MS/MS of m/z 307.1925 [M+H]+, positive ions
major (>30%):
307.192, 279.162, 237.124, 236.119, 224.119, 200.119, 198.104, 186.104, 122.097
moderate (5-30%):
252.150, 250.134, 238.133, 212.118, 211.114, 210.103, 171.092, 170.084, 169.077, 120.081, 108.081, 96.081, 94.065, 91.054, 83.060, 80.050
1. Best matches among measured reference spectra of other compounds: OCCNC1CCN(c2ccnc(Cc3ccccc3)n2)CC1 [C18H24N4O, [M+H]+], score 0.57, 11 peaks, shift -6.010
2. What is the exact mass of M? 306.1844
3. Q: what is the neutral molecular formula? C19H22N4
4. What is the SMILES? c1ccc(Cc2nccc(N3CC4CC3CN4C3CC3)n2)cc1
5. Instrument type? Bruker timsTOF Pro 2
6. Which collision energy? 40 eV
7. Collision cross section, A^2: 179.9
